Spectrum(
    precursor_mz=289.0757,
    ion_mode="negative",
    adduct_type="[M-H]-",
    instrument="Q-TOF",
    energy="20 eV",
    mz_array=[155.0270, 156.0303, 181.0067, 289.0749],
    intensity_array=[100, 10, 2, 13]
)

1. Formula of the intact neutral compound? C15H15ClN2O2
2. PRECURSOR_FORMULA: C15H14ClN2O2-
3. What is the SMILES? COc1cc(Cl)cc(CC(=O)Nc2cnccc2C)c1
